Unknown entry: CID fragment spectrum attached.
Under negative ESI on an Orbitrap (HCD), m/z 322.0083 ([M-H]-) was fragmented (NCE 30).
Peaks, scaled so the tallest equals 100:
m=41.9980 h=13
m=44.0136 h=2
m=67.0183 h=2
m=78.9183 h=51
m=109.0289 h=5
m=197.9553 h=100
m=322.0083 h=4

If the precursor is [M-H]-, then M = 322.0083 + 1.0073 = 323.0156 Da.
Allowing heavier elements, C14H14BrNO3 fits at -0.4 ppm (RDBE 8).
What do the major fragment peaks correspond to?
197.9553 C7H5BrNO-, loss of C7H8O2
109.0289 C6H5O2-, loss of C8H8BrNO
78.9183 Br-, loss of C14H13NO3; bromide
41.9980 CNO-, loss of C13H13BrO2; cyanate
Product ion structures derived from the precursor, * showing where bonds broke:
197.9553 *NC(=O)c1cccc(Br)c1
109.0289 *CC(O)c1ccoc1
Best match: c1cc(Br)cc(C(=O)NCCC(O)c2ccoc2)c1 [C14H14BrNO3]
A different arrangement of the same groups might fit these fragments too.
